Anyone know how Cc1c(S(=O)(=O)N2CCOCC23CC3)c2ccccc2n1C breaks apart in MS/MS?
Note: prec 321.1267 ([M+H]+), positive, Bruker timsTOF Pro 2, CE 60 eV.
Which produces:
(77.0391,12) "C6H5+";
(91.0550,26);
(115.0550,20) "C9H7+";
(116.0484,3);
(117.0583,44);
(118.0656,14);
(130.0650,5) "C9H8N+";
(131.0712,6);
(132.0810,16) "C9H10N+";
(142.0647,9) "C10H8N+";
(143.0726,18) "C10H9N+";
(144.0445,5);
(144.0818,72) "C10H10N+";
(145.0527,11);
(158.0617,3);
(160.0762,100)
